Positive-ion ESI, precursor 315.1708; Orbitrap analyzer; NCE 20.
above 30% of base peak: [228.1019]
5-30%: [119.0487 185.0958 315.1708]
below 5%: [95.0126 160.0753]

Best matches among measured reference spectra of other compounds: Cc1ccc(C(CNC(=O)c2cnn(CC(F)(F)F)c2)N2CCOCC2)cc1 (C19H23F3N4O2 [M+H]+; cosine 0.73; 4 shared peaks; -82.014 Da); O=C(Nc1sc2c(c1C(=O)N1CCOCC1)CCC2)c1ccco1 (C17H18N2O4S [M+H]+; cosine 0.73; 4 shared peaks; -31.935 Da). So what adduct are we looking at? [M+H]+. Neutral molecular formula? C18H22N2O3. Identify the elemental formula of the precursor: C18H23N2O3+. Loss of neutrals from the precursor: C4H9NO (morpholine) to 228.1019. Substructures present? amide, tertiary amine, benzene ring, morpholine, furan. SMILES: Cc1ccc(C(CNC(=O)c2ccco2)N2CCOCC2)cc1.
